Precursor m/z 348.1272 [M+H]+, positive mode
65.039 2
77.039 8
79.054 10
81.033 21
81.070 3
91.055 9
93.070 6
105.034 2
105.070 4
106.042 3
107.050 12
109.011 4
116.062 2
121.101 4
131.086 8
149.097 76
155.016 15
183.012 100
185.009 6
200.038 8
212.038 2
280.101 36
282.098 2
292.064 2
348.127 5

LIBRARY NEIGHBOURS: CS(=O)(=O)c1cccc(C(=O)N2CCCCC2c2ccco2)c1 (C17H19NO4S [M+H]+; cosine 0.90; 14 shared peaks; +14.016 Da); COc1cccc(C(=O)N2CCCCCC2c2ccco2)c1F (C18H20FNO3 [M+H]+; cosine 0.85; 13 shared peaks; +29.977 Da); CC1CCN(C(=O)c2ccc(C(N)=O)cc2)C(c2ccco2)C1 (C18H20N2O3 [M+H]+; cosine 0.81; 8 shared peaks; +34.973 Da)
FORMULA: C18H21NO4S
PRECURSOR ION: C18H22NO4S+
FRAGMENTS: 280.101 C14H18NO3S+; 183.012 C8H7O3S+; 155.016 C7H7O2S+; 149.097 C10H13O+; 81.033 C5H5O+
DIAGNOSTIC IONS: 77.039 = phenyl
GROUPS: amide, sulfone, benzene ring, piperidine, furan
SMILES: CC1CCN(C(=O)c2cccc(S(C)(=O)=O)c2)C(c2ccco2)C1
INSTRUMENT: Bruker timsTOF Pro 2
COLLISION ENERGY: 20/40/60 eV combined
CCS: 183.0
